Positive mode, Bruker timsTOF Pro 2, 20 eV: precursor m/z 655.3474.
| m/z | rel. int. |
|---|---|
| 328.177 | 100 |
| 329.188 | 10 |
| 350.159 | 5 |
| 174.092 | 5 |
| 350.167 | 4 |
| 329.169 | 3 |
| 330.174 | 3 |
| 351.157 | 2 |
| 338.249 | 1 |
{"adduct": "[2M+H]+", "formula": "C17H21N5O2", "smiles": "CC(=O)N1CCc2ccccc2C1CC(=O)NCc1cnnn1C", "name": "2-(2-acetyl-1,2,3,4-tetrahydroisoquinolin-1-yl)-N-[(1-methyl-1H-1,2,3-triazol-5-yl)methyl]acetamide"}
